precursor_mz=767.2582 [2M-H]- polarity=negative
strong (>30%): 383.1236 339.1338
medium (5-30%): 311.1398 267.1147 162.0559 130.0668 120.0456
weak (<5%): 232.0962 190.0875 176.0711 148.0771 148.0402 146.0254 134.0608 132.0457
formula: C20H20N2O6
fragments: 383.1236 C20H19N2O6-, 339.1338 C19H19N2O4-, 311.1398 C18H19N2O3-
groups: carboxylic acid; amide; lactam; methoxy; benzene ring
name: 2-methoxy-5-{[2-(2-methyl-3-oxo-3,4-dihydro-2H-1,4-benzoxazin-4-yl)acetamido]methyl}benzoic acid
smiles: O=C(O)c1cc(CNC(=O)CN2C(=O)C(C)Oc3ccccc32)ccc1OC
instrument: Bruker timsTOF Pro 2
collision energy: 20/40/60 eV combined
ccs: 261.1
